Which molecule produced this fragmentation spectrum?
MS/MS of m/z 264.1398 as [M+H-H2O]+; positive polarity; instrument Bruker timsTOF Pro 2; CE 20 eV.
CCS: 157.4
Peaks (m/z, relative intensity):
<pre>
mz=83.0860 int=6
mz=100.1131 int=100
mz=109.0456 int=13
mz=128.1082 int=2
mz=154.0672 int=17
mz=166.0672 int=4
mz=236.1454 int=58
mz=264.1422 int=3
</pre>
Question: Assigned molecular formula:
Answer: C15H20FNO3
Question: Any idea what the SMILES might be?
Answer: c1cccc(F)c1CC(=O)NCC(CC)(CC)C(=O)O
